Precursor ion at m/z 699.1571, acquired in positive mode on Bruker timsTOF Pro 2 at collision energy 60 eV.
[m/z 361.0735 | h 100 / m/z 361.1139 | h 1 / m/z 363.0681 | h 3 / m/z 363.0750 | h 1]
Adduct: [2M+Na]+
Neutral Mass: 338.0837
Formula: C17H14N4O2S
Precursor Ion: C34H28N8NaO4S2+
